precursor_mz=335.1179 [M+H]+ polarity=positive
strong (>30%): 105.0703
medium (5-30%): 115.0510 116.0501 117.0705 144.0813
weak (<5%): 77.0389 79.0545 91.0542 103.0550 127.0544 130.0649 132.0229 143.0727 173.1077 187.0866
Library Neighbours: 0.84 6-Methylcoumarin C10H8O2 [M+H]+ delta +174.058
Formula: C15H18N4O3S
Precursor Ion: C15H19N4O3S+
Fragments: 117.0705 C9H9+; 115.0510 C4H7N2O2+; 105.0703 C8H9+
Diagnostic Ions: 91.0542 = benzyl/tropylium; 77.0389 = phenyl
Smiles: CNC(=O)NC(=O)CSc1nnc(CC(C)c2ccccc2)o1
Name: 3-methyl-1-(2-{[5-(2-phenylpropyl)-1,3,4-oxadiazol-2-yl]sulfanyl}acetyl)urea
Instrument: Bruker timsTOF Pro 2
Collision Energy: 40 eV
Ccs: 176.4
